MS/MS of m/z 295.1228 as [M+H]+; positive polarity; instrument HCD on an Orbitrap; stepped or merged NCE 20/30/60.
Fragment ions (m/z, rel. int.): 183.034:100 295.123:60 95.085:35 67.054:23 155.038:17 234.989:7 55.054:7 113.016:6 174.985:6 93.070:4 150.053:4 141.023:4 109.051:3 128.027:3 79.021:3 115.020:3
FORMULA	C13H18N4O2S
SMILES	CC1CC(Nc2ncc3c(n2)SCC(=O)N3)CCC1O
